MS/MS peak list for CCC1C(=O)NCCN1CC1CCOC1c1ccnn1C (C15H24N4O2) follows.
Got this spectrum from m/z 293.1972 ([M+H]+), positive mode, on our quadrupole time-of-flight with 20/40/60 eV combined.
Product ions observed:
```text
84.082=131 <C5H10N+>
96.081=40 <C6H10N+>
113.108=876 <C6H13N2+>
115.124=145 <C6H15N2+>
141.103=1000 <C7H13N2O+>
193.134=53 <C11H17N2O+>
265.203=165 <C14H25N4O+>
293.198=238 <C15H25N4O2+>
```
CCS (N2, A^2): 164.0
